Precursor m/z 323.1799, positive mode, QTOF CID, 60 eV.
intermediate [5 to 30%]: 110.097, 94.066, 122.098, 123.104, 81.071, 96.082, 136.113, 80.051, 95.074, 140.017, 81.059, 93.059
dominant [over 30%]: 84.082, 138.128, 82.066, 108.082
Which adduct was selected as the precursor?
[M+H]+
Assigned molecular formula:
C17H26N2O2S
Please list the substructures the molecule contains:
sulfone; tertiary amine; aniline nitrogen; benzene ring; piperidine
Please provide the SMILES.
C=C(C)CN1CCC(Nc2ccccc2S(=O)(=O)CC)CC1
